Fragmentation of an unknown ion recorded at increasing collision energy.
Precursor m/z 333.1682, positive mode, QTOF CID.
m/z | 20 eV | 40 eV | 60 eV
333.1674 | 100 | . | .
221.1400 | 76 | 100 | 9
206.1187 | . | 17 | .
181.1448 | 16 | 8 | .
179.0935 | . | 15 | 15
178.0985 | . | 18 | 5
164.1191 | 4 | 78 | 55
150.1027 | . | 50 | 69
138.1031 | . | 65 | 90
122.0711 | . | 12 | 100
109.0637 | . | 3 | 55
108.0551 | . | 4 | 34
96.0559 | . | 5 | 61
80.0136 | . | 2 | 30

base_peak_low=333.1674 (C15H21N6O3+); base_peak_high=122.0711 (C6H8N3+)
- Which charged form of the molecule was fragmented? [M+H]+
- Which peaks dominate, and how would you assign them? 181.1448 C9H17N4+, 179.0935 C8H11N4O+, 178.0985 C9H12N3O+, 164.1191 C9H14N3+, 150.1027 C8H12N3+, 138.1031 C7H12N3+, 122.0711 C6H8N3+, 108.0551 C5H6N3+
- What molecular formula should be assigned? C15H20N6O3
- Suggested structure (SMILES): CC(NC(=O)Cn1[nH]c(=O)ccc1=O)c1nnc2n1CCCCC2
